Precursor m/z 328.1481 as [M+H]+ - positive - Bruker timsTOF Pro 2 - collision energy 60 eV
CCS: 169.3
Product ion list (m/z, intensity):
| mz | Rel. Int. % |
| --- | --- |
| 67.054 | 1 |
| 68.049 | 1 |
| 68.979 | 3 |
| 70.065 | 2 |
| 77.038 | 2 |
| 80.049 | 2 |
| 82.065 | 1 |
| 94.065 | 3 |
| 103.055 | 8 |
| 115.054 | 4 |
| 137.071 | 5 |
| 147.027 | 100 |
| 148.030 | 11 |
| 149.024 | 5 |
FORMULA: C18H21N3OS
RDBE: 10
NAME: N-[(1-benzothiophen-3-yl)methyl]-3-(2,5-dihydro-1H-pyrrol-1-yl)pyrrolidine-1-carboxamide
SMILES: c1cccc2scc(CNC(=O)N3CCC(N4CC=CC4)C3)c12
